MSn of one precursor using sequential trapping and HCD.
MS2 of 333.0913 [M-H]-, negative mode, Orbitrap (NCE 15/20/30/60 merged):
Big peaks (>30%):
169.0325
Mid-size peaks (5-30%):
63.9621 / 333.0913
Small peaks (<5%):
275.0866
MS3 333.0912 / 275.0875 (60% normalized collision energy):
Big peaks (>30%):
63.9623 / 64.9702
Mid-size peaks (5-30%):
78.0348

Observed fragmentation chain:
C16H17N2O4S-, minus C2H2O2 gives C14H15N2O2S-
formula	C16H18N2O4S
smiles	CCc1ccccc1S(=O)(=O)N(CC(=O)O)Cc1cccnc1
